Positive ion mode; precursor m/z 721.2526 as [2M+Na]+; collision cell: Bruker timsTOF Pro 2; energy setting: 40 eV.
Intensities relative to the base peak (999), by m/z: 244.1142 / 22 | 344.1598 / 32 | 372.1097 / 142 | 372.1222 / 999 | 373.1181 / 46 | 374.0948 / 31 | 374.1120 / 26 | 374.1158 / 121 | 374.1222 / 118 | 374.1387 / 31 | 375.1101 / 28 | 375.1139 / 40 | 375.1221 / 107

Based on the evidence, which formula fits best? C16H20ClN5O2.
